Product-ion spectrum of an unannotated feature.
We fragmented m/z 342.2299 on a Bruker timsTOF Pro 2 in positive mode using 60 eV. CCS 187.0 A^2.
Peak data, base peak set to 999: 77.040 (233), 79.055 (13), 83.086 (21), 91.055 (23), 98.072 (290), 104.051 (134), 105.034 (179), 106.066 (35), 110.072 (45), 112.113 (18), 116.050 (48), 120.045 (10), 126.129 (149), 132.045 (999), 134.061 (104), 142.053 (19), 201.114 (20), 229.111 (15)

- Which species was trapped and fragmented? [M+H]+
- What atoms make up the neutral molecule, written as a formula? C19H27N5O
- Structure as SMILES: Cc1nnc(CNc2ccccc2C(=O)N2CC(C)CC(C)C2)n1C
